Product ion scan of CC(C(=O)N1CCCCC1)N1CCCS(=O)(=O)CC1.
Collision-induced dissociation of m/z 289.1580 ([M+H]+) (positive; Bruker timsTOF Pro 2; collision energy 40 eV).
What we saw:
# > 30 %
176.0745
# 5–30 %
96.0808; 178.0706
# ≤ 5 %
107.0164; 70.0655; 110.0967
Collision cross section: 165.6
